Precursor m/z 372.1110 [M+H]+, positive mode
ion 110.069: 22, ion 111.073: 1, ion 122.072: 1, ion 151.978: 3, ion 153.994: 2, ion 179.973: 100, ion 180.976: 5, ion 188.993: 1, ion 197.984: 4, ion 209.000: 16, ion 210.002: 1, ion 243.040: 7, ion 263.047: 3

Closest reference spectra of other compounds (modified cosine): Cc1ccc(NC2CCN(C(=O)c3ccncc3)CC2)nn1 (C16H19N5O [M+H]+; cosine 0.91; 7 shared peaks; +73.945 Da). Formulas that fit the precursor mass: C15H16F3N5OS (+2.6 ppm), C11H15FN9O3P (+4.8 ppm), C9H19ClFN9O2S (-4.8 ppm), C11H22ClF4N3O2S (-5.4 ppm); 113 CHNOPSFCl formulas within 10 ppm. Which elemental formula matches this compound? C15H16F3N5OS. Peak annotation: 209.000 C6H4F3N2OS+, 179.973 C5HF3NOS+, 110.069 C5H8N3+. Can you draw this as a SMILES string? c1(C(=O)N2CCC(N(C)c3cccnn3)CC2)ncsc1C(F)(F)F. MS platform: Bruker timsTOF Pro 2. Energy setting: 40 eV. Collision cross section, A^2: 176.6.
